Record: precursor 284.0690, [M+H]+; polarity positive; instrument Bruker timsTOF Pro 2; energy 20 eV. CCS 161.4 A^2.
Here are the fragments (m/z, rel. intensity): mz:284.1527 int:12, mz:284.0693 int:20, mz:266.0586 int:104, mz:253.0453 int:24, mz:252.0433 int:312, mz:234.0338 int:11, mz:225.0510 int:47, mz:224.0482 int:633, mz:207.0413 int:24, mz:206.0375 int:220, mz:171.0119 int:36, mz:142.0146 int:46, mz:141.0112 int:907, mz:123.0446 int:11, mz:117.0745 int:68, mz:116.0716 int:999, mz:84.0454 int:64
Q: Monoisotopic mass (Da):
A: 283.0611
Q: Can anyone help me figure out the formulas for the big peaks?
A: 266.0586 C13H13ClNO3+, 252.0433 C12H11ClNO3+, 224.0482 C11H11ClNO2+, 206.0375 C11H9ClNO+, 141.0112 C7H6ClO+, 116.0716 C5H10NO2+, 84.0454 C4H6NO+
Q: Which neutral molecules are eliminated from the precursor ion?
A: H2O (water) to 266.0586; CH4O (methanol) to 252.0433
Q: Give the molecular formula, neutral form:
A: C13H14ClNO4
Q: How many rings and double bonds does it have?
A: 7
Q: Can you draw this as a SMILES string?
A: COC(=O)C1(NC(=O)Cc2cc(Cl)ccc2O)CC1
